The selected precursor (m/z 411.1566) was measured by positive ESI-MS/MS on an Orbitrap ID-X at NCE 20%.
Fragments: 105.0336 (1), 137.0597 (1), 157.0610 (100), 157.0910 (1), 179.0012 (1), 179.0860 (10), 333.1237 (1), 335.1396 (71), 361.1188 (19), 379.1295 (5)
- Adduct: [M+H]+
- Mass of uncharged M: 410.1478
- Formula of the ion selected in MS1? C22H23N2O6+
- Fragment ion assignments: 361.1188 C21H17N2O4+; 335.1396 C20H19N2O3+; 157.0610 C6H9N2O3+
- Assign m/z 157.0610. C6H9N2O3+
- Neutral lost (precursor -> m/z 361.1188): CH6O2
- Suggest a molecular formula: C22H22N2O6
- How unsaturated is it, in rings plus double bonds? 13
- Compound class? Benzene and substituted derivatives / Diphenylmethanes
- Which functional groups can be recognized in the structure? carboxylic acid, methoxy, benzene ring, pyrimidine
- Structure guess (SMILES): COC(c1ccccc1)(c1ccccc1)C(Oc1nc(OC)cc(OC)n1)C(=O)O
- Title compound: Darusentan
